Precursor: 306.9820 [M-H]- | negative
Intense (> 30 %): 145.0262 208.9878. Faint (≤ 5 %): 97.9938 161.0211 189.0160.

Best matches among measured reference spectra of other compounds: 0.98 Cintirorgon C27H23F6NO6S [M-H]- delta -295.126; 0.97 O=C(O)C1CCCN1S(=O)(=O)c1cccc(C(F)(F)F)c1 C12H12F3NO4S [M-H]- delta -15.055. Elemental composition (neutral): C10H7F3N2O2S2. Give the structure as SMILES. c1ccc(S(=O)(=O)Nc2nccs2)cc1C(F)(F)F. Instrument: Orbitrap ID-X. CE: NCE 45.
